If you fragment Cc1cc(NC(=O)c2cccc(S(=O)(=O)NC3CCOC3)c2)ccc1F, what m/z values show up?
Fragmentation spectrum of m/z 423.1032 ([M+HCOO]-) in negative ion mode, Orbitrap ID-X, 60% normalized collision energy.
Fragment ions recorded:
strong (>30%): 150.023 [C4H8NO3S-]
medium (5-30%): 63.962 [O2S-] 64.970 [HO2S-]
weak (<5%): 79.981 [H2NO2S-] 116.051 [C8H6N-] 226.055 [C10H12NO3S-] 227.075 228.083 [C14H11FNO-]
